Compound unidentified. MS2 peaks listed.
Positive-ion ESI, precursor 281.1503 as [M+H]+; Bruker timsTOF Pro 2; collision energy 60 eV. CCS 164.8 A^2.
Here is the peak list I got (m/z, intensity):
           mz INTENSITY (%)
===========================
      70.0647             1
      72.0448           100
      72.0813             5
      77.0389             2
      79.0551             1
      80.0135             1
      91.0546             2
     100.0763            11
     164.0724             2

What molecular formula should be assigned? C14H20N2O4. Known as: 2-(dimethylcarbamoyl)ethyl 4H,5H,6H,7H,8H-cyclohepta[d][1,2]oxazole-3-carboxylate. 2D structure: CN(C)C(=O)CCOC(=O)c1noc2c1CCCCC2.
